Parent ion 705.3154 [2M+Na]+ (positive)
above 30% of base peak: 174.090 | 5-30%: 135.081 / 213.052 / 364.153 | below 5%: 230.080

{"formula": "C20H23NO4", "fragments": "364.153 C20H23NNaO4+, 230.080 C13H12NO3+, 213.052 C11H10NaO3+, 174.090 C9H13NNaO+, 135.081 C9H11O+", "groups": "carboxylic acid; amide; methoxy; benzene ring", "smiles": "COc1ccccc1C(C)NC(=O)CC(C)(C(=O)O)c1ccccc1", "instrument": "Bruker timsTOF Pro 2", "collision_energy": "60 eV", "ccs": "261.6"}
